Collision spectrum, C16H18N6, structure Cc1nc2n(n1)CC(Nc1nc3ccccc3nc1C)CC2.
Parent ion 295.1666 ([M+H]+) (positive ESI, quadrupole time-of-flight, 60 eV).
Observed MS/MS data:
质荷比	相对强度 [%]
143.061	100
184.087	82
102.034	62
157.077	50
136.087	37
78.034	20
198.103	18
156.069	17
